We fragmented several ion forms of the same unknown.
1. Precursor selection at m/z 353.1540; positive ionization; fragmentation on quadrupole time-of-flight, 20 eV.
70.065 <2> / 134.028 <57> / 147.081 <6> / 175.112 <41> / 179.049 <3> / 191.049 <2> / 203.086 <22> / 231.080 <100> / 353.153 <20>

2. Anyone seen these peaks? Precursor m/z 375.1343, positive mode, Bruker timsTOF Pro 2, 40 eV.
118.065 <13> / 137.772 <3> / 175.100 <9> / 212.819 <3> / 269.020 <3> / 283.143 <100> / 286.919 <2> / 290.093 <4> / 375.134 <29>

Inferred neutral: 352.1467 from 353.1540 as [M+H]+, 352.1451 from 375.1343 as [M+Na]+
Write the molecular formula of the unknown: C17H24N2O4S
Which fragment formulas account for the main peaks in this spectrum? from the [M+H]+ precursor, 175.112 C12H15O+; 147.081 C10H11O+; 134.028 C4H8NO2S+
What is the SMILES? CCOc1ccc(C2CCCN2C(=O)CN2CCCS2(=O)=O)cc1
